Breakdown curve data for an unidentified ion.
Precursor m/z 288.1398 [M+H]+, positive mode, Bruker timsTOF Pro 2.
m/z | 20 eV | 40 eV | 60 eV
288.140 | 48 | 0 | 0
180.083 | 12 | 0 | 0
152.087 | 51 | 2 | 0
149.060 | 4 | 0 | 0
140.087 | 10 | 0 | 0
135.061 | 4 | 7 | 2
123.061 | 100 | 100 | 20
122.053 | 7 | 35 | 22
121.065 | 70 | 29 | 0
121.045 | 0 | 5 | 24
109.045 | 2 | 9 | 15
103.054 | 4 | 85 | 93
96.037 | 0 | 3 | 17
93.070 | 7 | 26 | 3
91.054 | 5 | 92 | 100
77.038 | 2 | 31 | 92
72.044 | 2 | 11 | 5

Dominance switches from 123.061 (C8H8F+) to 91.054 (C7H7+) across the collision energy range.
Question: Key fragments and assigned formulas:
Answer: 180.083 C10H11FNO+; 152.087 C9H11FN+; 140.087 C8H11FN+; 123.061 C8H8F+; 122.053 C8H7F+; 121.065 C8H9O+; 121.045 C8H6F+; 109.045 C7H6F+
Question: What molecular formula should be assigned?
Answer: C17H18FNO2
Question: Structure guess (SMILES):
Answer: Cc1ccc(OCC(=O)NCCc2ccc(F)cc2)cc1
Question: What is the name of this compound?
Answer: N-[2-(4-fluorophenyl)ethyl]-2-(4-methylphenoxy)acetamide
